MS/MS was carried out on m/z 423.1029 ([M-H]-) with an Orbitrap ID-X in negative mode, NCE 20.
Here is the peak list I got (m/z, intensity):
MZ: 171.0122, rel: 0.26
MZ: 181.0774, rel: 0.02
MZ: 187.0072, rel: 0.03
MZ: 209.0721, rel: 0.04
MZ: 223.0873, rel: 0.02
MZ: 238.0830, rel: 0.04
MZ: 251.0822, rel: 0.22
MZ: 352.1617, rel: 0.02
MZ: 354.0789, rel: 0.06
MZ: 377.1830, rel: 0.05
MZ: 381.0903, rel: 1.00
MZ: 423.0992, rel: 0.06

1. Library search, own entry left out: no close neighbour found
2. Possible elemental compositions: C22H20N2O5S (+2.1 ppm), C12H27ClFN4O5PS (-2.5 ppm), C20H22FO7P (+3.4 ppm); 129 CHNOPSFCl formulas within 5 ppm
3. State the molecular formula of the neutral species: C22H20N2O5S
4. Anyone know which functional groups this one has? amide; methoxy; sulfonamide; benzene ring; pyridine
5. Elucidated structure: COc1ccc(S(=O)(=O)N(C(C)=O)c2ccccc2C=Cc2cc[n+]([O-])cc2)cc1
